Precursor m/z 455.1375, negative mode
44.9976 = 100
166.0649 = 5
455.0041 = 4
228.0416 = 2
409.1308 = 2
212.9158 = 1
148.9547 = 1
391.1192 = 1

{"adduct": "[M+HCOO]-", "neutral_mass": "410.1397", "candidate_formulas": "C23H23ClN2O3 (-1.0 ppm), C15H21F3N4O6 (-4.9 ppm), C16H27F5O2S2 (+5.0 ppm); 93 CHNOPSFCl formulas within 5 ppm", "formula": "C23H23ClN2O3", "precursor_ion": "C24H24ClN2O5-", "smiles": "c1ccc2c(c1)c1ccccc1n2CC(O)CNc1cc(OC)c(Cl)cc1OC", "instrument": "Orbitrap ID-X", "collision_energy": "merged NCE 15/20/60"}
